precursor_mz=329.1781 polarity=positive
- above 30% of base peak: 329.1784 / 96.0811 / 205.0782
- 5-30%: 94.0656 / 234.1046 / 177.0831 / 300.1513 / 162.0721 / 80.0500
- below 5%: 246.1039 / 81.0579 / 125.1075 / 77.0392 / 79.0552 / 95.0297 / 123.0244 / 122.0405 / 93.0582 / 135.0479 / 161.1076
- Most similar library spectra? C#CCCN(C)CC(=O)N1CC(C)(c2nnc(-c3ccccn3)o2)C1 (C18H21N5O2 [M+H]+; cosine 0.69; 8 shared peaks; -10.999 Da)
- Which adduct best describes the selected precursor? [M+H]+
- Assigned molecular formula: C18H21FN4O
- For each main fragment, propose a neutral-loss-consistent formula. 300.1513 C17H19FN3O+, 246.1039 C13H13FN3O+, 234.1046 C12H13FN3O+, 205.0782 C11H10FN2O+, 177.0831 C10H10FN2+, 96.0811 C6H10N+, 94.0656 C6H8N+, 80.0500 C5H6N+
- Please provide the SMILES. CC1(c2nnc(-c3cccc(F)c3)o2)CN(CC23CNCC2C3)C1
- Instrument: Bruker timsTOF Pro 2
- Energy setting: stepped 20/40/60 eV
- CCS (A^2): 181.3
